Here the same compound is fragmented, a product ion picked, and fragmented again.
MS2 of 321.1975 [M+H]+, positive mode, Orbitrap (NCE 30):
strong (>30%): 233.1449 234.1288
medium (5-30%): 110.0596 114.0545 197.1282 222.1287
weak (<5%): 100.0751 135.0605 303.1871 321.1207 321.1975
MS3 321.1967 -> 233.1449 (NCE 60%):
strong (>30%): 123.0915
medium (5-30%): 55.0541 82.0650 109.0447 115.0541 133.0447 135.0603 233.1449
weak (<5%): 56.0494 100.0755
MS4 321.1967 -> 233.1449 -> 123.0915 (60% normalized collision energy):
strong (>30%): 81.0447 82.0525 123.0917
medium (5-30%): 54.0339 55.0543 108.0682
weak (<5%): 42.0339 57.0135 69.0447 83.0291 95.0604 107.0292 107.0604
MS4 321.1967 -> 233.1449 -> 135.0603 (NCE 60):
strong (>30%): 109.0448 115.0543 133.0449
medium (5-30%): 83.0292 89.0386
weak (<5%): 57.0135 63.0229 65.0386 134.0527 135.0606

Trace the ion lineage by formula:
C18H26FN2O2+ -(C4H8O2)-> C14H18FN2+ -(C7H7F)-> C7H11N2+
C18H26FN2O2+ -(C4H8O2)-> C14H18FN2+ -(C5H10N2)-> C9H8F+
FORMULA: C18H25FN2O2
SMILES: CC(C)C(=O)NCC(Cc1cccc(F)c1)N1CCCCC1=O
